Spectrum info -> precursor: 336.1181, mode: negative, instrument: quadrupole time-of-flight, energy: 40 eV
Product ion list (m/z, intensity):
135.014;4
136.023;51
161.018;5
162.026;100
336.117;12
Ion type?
[M-H]-
If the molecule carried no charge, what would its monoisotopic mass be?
337.1249
Which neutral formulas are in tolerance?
C19H19N3OS (+1.5 ppm), C15H25ClFNO2S (-7.4 ppm), C11H17F6N3O2 (+8.5 ppm); 58 CHNOPSFCl formulas within 10 ppm
Which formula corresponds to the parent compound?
C19H19N3OS
Suggested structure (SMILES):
CC1Cc2ccccc2N1CC(=O)Nc1sc2c(c1C#N)CCC2
